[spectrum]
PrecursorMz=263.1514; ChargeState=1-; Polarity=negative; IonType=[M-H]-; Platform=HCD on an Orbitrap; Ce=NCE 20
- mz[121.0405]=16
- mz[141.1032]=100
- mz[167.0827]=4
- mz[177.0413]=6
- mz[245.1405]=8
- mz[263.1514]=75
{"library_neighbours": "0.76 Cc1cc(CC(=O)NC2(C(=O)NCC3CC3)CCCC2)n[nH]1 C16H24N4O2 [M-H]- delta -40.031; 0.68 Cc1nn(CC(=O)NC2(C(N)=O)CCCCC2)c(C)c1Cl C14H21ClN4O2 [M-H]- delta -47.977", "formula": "C13H20N4O2", "groups": "amide, pyrazole", "smiles": "Cn1cc(CC(=O)NC2(C(N)=O)CCCCC2)cn1"}
